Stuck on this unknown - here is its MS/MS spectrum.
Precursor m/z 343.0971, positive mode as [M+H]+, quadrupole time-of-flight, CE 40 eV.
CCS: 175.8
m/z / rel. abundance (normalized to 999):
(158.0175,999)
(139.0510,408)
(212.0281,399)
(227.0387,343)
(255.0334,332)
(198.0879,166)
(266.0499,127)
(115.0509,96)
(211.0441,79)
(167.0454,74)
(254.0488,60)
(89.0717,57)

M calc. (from [M+H]+): 343.0971 - 1.0073 = 342.0898 Da
Elemental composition C14H16ClFN4O3 (+1.0 ppm, RDBE 8), picked from 98 formulas within 10 ppm.
Can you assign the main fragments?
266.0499 C12H10ClFN3O+, loss of C2H7NO2
255.0334 C11H9ClFN2O2+, loss of C3H8N2O
227.0387 C10H9ClFN2O+, loss of C4H8N2O2
212.0281 C10H8ClFNO+, loss of C4H9N3O2
211.0441 C10H9ClFN2+, loss of C4H8N2O3
198.0879 C8H12N3O3+, loss of C6H5ClFN
167.0454 C7H7N2O3+, loss of C7H10ClFN2
158.0175 C7H6ClFN+, loss of C7H11N3O3
115.0509 C4H7N2O2+, loss of C10H10ClFN2O
Compound: CNC(=O)CNC(=O)NC1CCN(c2ccc(F)c(Cl)c2)C1=O; Formula: C14H16ClFN4O3
